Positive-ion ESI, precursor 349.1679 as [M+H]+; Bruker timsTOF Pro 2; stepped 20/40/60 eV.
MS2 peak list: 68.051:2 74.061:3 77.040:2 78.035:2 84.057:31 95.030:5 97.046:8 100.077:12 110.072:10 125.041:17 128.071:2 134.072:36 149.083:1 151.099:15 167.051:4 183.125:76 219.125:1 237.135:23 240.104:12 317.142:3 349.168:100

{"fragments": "240.104 C12H15FNO3+; 125.041 C7H6FO+; 84.057 C3H6N3+", "formula": "C17H21FN4O3", "rdbe": "9", "smiles": "COC1CC(c2nc(C)n[nH]2)N(C(=O)CCOc2ccccc2F)C1"}
